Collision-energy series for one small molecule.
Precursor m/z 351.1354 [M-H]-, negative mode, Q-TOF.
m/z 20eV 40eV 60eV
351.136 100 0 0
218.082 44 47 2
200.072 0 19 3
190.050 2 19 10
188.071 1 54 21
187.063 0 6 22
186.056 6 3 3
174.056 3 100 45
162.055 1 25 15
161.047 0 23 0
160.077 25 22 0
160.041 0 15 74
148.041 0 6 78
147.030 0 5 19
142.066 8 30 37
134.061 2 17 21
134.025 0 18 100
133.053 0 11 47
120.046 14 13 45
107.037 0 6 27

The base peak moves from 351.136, C20H19N2O4-, at the lowest energy to 134.025, C7H4NO2-, at the highest.
{"fragments": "218.082 C12H12NO3-; 200.072 C12H10NO2-; 190.050 C10H8NO3-; 188.071 C11H10NO2-; 187.063 C11H9NO2-; 174.056 C10H8NO2-; 162.055 C9H8NO2-; 161.047 C9H7NO2-", "formula": "C20H20N2O4", "smiles": "C1CCOc2ccc(NC(=O)C3CCN3C(=O)c3ccccc3)cc2O1"}
